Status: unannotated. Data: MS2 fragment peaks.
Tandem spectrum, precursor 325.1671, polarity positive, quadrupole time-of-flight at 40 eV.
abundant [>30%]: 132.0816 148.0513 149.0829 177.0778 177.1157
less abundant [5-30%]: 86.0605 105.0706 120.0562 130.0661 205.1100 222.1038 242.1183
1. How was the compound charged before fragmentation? [M+H]+
2. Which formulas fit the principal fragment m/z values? 177.1157 C9H13N4+, 177.0778 C8H9N4O+, 149.0829 C7H9N4+, 148.0513 C7H6N3O+, 132.0816 C9H10N+
3. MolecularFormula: C18H20N4O2
4. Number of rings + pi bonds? 11
5. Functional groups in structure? tertiary amine, benzene ring, pyrazole, pyrimidine
6. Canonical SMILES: O=c1cc(CN2CCCOC(c3ccccc3)C2)[nH]c2ccnn12
